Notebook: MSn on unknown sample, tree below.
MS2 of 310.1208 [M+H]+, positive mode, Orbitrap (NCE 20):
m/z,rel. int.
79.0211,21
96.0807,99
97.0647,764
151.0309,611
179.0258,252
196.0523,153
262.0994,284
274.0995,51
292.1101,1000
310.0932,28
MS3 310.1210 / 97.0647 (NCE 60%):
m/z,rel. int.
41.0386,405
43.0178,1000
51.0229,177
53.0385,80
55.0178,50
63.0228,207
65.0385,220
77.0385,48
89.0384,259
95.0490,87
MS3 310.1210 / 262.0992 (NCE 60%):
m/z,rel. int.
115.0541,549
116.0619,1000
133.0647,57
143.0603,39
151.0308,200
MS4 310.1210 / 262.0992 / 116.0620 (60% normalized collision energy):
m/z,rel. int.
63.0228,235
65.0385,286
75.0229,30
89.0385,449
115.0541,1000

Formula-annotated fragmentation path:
C16H21ClNO3+, minus C10H12ClNO2 gives C6H9O+
C16H21ClNO3+, minus CH4O2 gives C15H17ClNO+, minus C6H9ClNO gives C9H8+
Formula: C16H20ClNO3
Smiles: O=C(NCC1(O)CCOCC1)C1(c2ccc(Cl)cc2)CC1
